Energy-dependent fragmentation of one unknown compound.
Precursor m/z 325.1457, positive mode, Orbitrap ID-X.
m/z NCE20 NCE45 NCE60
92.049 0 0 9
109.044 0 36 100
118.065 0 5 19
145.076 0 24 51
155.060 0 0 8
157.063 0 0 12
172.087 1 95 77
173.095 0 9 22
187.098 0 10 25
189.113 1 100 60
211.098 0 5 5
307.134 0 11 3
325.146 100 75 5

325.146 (C18H18FN4O+) is most intense at low collision energy but is overtaken by 109.044 (C7H6F+) at high collision energy.
Fragmented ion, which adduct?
[M+H]+
State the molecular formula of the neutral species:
C18H17FN4O
Molecular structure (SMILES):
Cn1nccc1-c1cncc(CNC(=O)Cc2ccc(F)cc2)c1
